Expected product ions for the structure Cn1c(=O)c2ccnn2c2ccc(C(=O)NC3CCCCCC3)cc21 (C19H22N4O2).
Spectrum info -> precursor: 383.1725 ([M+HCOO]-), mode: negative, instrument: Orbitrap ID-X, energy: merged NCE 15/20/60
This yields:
strong (>30%): 44.998 337.167
medium (5-30%): 172.087 198.066 216.077
weak (<5%): 383.171
